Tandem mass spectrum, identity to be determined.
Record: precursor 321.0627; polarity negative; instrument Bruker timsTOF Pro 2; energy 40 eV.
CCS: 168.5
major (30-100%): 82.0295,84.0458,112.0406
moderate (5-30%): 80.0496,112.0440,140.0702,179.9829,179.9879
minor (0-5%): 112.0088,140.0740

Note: [M-H]- assumed; M = 321.0627 + 1.0073 = 322.0700 Da.
Elemental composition C13H14ClF3N2O2 (+1.2 ppm, RDBE 6), picked from 83 formulas within 10 ppm.
Formulas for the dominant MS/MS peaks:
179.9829 C6H2ClF3N-, loss of C7H11NO2
112.0406 C5H6NO2-, loss of C8H7ClF3N
84.0458 C4H6NO-, loss of C9H7ClF3NO
82.0295 C4H4NO-, loss of C9H9ClF3NO
80.0496 C5H6N-, loss of C8H7ClF3NO2
The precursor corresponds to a C13H14ClF3N2O2 species with structure C(=O)(NC(CO)C1CCC1)c1ncc(C(F)(F)F)cc1Cl.
